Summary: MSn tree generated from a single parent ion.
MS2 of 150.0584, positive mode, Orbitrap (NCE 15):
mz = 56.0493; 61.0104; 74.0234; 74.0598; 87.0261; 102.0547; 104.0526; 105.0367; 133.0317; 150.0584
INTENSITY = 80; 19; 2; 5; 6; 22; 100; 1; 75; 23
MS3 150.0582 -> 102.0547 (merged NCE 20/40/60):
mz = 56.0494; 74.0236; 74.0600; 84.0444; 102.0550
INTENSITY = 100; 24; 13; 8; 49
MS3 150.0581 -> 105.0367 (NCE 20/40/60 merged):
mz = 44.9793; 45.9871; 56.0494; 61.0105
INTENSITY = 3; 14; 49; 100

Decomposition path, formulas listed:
C5H12NO2S+ -(CH4S)-> C4H8NO2+
C5H12NO2S+ -(CH3NO)-> C4H9OS+
Q: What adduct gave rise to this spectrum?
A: [M+H]+
Q: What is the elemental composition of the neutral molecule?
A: C5H11NO2S
Q: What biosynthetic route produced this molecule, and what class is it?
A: Amino acids and Peptides / Small peptides
Q: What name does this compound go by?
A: L-methionine
Q: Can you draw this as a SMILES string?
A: S(C)CCC(N)C(=O)O
